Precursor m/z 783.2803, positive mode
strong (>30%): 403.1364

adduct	[2M+Na]+
formula	C18H19F3N4O2
instrument	Bruker timsTOF Pro 2
collision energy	20 eV
ccs	242.8
